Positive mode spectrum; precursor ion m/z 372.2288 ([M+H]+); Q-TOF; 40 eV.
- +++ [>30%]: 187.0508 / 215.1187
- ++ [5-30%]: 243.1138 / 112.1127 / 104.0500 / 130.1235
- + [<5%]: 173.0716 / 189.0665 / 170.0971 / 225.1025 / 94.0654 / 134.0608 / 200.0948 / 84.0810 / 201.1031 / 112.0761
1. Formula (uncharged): C21H29N3O3
2. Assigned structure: CC(C)COc1cn(-c2ccccc2)nc1C(=O)N1CCCCC1CCO
